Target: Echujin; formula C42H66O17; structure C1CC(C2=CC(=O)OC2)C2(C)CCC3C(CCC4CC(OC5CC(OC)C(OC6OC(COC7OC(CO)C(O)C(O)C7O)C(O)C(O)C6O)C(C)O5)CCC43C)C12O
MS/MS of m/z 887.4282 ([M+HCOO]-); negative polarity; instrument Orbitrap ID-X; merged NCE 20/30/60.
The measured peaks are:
101.0241	999	C4H5O3-
161.0454	964	C6H9O5-
71.0135	782	C3H3O2-
113.0242	527	C5H5O3-
89.0241	406	C3H5O3-
85.0292	375	C4H5O2-
73.0291	269	C3H5O2-
119.0348	250	C4H7O4-
59.0135	236	C2H3O2-
179.0560	203	C6H11O6-
143.0349	201	C6H7O4-
323.0976	177	C12H19O10-
159.0299	154	C6H7O5-
125.0241	152	C6H5O3-
221.0663	145	C8H13O7-
263.0767	102	C10H15O8-
